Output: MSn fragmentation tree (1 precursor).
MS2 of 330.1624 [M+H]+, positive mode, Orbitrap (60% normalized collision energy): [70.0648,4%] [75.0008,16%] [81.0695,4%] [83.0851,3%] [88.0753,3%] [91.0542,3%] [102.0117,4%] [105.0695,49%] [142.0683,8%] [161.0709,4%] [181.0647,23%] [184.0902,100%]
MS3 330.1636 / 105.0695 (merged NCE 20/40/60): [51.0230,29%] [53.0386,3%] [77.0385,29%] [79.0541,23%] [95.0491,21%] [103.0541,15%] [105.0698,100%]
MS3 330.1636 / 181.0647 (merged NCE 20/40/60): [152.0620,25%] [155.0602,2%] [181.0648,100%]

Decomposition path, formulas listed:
C18H24N3OS+, minus C10H15N3OS gives C8H9+
formula: C18H23N3OS
smiles: C(C(=O)Nc1nnc(C2CCCCC2)s1)C(C)c1ccccc1
name: N-(5-cyclohexyl-1,3,4-thiadiazol-2-yl)-3-phenylbutanamide
